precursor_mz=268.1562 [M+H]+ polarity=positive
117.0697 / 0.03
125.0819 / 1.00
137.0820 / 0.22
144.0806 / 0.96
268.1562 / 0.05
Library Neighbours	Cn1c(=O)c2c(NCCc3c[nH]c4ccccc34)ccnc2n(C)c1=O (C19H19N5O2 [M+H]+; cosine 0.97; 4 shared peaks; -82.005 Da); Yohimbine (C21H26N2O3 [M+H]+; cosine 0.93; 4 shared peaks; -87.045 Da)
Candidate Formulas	C15H17N5 (+2.0 ppm), C12H18FN5O (-2.3 ppm), C11H22FNO5 (+2.7 ppm); 6 CHNOPSFCl formulas within 5 ppm
Formula	C15H17N5
Fragments	144.0806 C10H10N+, 137.0820 C6H9N4+, 125.0819 C5H9N4+
Smiles	Cc1cc(N)nc(NCCc2c[nH]c3ccccc23)n1
Instrument	Orbitrap ID-X
Collision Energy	NCE 45
